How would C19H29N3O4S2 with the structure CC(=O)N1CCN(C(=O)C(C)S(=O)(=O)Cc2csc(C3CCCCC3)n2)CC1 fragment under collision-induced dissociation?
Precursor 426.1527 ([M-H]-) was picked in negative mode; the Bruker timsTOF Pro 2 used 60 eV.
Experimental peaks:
abundant [30-100%]: [63.9628 [O2S-]; 127.0865 [C6H11N2O-]]
less abundant [5-30%]: [70.9959; 93.0009 [C2H5O2S-]; 97.0105; 113.0040; 141.1035 [C7H13N2O-]; 142.0707; 206.0672; 208.1140; 208.1189; 298.0597 [C13H16NO3S2-]]
